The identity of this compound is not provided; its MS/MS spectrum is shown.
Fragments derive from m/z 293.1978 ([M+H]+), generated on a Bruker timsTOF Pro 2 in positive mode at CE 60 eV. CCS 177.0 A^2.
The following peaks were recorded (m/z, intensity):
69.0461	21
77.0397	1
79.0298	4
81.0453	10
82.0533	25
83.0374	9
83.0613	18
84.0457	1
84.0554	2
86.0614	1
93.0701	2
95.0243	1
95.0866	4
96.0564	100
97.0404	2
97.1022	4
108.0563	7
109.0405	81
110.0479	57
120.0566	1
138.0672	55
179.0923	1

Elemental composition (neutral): C15H24N4O2. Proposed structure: N(C)(CC1CCCCC1)C(=O)Cn1cc(NC(C)=O)cn1. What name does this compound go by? N-(cyclohexylmethyl)-2-(4-acetamido-1H-pyrazol-1-yl)-N-methylacetamide.
